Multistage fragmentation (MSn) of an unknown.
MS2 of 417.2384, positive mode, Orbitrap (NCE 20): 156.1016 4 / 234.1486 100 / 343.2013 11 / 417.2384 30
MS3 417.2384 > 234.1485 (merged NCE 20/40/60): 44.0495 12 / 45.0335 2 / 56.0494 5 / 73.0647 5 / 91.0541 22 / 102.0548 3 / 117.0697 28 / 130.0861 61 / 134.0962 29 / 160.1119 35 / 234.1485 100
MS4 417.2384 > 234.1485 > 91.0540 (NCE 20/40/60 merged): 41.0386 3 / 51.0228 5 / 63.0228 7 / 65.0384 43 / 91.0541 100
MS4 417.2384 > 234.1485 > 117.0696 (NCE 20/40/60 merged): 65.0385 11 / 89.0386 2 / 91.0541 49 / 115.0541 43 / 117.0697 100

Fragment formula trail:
C23H33N2O5+ -(C9H13NO3)-> C14H20NO2+ -(C7H13NO2)-> C7H7+
C23H33N2O5+ -(C9H13NO3)-> C14H20NO2+ -(C5H11NO2)-> C9H9+
Precursor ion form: [M+H]+
Proposed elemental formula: C23H32N2O5
Name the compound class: Carboxylic acids and derivatives / Amino acids, peptides, and analogues
Which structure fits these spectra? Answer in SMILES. CCOC(=O)C(CCc1ccccc1)NC(C)C(=O)N1C(C(=O)O)CC2CCCC21
Name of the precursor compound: Ramipril (Altace)
